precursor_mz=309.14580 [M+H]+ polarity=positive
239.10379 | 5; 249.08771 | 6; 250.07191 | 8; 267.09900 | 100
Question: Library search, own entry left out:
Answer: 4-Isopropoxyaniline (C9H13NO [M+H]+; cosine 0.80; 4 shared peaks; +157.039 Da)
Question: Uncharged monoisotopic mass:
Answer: 308.1386
Question: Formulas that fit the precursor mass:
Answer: C16H16N6O (-0.1 ppm), C13H25O6P (-1.1 ppm), C16H24N2S2 (+1.4 ppm), C15H20F4O2 (-4.6 ppm); 19 CHNOPSFCl formulas within 5 ppm
Question: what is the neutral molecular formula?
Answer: C16H16N6O
Question: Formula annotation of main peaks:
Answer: 267.09900 C13H11N6O+, 250.07191 C13H8N5O+, 249.08771 C13H9N6+, 239.10379 C12H11N6+
Question: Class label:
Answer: Indoles and derivatives / Hydroxyindoles
Question: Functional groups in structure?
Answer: phenol; benzene ring; indole; pyrazole; pyrimidine
Question: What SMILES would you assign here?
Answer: CC(C)n1nc(-c2cc3cc(O)ccc3[nH]2)c2c(N)ncnc21
Question: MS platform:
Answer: Orbitrap ID-X
Question: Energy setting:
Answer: NCE 45
